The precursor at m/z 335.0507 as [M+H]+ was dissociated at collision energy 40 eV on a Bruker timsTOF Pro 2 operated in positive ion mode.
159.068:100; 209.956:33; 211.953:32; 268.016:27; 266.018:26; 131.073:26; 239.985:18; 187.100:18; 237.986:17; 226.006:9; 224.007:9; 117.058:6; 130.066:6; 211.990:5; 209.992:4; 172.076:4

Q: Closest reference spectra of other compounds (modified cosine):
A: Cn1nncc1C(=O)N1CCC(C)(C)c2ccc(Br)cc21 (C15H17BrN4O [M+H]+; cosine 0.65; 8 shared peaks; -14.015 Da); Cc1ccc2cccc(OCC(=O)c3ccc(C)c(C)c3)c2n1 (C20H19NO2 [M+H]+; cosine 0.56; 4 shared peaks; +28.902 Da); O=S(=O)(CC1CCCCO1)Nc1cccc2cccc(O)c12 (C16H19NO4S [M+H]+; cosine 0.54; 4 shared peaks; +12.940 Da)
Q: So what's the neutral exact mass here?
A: 334.0429
Q: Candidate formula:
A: C14H15BrN4O
Q: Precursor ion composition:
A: C14H16BrN4O+
Q: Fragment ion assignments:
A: 266.018 C12H13BrNO+; 209.956 C8H5BrNO+; 187.100 C10H11N4+; 159.068 C8H7N4+; 131.073 C9H9N+
Q: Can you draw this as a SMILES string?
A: O=C(CCn1cncn1)N1CCCc2cc(Br)ccc21
